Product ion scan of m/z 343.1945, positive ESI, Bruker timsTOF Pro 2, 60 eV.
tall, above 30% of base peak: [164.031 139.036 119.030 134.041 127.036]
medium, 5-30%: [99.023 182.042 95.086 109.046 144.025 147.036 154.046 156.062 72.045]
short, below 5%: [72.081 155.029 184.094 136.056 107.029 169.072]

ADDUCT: [M+H]+
NEUTRAL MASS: 342.1867
FRAGMENTS: 182.042 C9H6F2NO+, 164.031 C9H4F2N+, 156.062 C8H8F2N+, 154.046 C8H6F2N+, 139.036 C8H5F2+, 127.036 C7H5F2+, 72.081 C4H10N+, 72.045 C3H6NO+
FORMULA: C16H24F2N4O2
RDBE: 6
SMILES: CC(NC(=O)NCC(c1c(F)cccc1F)N(C)C)C(=O)N(C)C
